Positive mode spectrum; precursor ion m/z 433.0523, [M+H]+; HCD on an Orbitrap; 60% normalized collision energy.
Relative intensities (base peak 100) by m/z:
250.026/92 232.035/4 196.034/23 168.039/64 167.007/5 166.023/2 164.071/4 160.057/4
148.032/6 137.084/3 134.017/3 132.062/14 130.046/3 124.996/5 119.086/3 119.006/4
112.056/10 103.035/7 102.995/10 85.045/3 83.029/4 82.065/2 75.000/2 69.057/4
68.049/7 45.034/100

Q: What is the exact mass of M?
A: 432.0446
Q: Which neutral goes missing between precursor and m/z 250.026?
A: C6H8ClF2NO
Q: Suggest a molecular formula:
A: C14H14ClF5N4O2S
Q: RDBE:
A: 7
Q: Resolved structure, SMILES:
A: COCc1nn2c(CN3CC(CC(F)(F)Cl)CC3=O)c(C(F)(F)F)nc2s1
Q: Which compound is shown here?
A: Padsevonil
